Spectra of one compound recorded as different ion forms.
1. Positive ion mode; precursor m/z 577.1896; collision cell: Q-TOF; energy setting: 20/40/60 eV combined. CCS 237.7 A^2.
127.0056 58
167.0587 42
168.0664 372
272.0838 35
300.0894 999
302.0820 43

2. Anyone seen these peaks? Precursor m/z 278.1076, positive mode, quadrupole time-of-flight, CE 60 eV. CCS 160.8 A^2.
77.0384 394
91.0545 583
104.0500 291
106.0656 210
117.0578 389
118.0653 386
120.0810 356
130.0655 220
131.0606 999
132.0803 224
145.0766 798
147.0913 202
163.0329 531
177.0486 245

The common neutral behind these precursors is 277.1002 from 577.1896 as [2M+Na]+; 277.1003 from 278.1076 as [M+H]+.
1. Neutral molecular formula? C12H15N5OS
2. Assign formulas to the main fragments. from the [2M+Na]+ precursor, 300.0894 C12H15N5NaOS+
3. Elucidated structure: Cc1ccc(-n2nnnc2SC(C)C(N)=O)c(C)c1
4. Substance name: 2-{[1-(2,4-dimethylphenyl)-1H-1,2,3,4-tetrazol-5-yl]sulfanyl}propanamide
